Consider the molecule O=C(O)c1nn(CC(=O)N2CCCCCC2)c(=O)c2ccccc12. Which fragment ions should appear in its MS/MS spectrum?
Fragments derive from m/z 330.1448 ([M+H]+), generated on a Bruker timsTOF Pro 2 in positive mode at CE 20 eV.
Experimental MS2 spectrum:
ABUNDANT | 100.113, 203.045, 231.040
LESS ABUNDANT | 312.135, 330.145
LOW ABUNDANCE | 175.050
